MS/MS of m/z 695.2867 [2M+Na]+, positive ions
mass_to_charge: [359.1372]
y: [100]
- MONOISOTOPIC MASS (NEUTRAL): 336.1474
- Formula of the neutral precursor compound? C20H20N2O3
- Instrument: Bruker timsTOF Pro 2
- CE: 20 eV
- CCS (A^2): 253.2
